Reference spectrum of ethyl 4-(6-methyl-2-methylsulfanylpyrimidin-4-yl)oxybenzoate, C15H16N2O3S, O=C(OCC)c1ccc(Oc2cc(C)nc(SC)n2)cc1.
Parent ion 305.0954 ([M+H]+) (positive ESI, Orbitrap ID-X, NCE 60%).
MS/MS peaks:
**Abundant [30-100%]** 194.0271
**Less abundant [5-30%]** 189.0296; 139.0325; 179.0037; 229.0611; 74.0059; 277.0644; 98.0059; 150.0372; 66.0338; 65.0386; 145.0397
